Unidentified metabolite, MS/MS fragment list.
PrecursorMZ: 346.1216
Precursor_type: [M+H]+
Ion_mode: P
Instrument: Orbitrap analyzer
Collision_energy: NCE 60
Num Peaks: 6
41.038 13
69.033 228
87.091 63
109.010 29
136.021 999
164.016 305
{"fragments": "164.016 C8H6NOS+, 136.021 C7H6NS+, 87.091 C4H11N2+, 69.033 C4H5O+", "formula": "C17H19N3O3S", "smiles": "C(C(=O)N1CCN(C(=O)C2CC2)CC1)n1c(=O)sc2ccccc21"}
